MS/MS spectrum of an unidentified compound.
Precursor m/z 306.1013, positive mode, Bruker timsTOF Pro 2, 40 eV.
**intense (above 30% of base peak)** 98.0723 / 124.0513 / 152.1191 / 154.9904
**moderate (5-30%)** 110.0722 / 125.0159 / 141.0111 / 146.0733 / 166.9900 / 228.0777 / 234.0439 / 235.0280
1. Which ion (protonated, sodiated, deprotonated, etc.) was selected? [M+H]+
2. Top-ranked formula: C15H16ClN3O2
3. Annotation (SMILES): Cn1ccnc1NC(=O)c1c(Cl)cccc1OCC1CC1
4. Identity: 2-chloro-6-(cyclopropylmethoxy)-N-(1-methyl-1H-imidazol-2-yl)benzamide
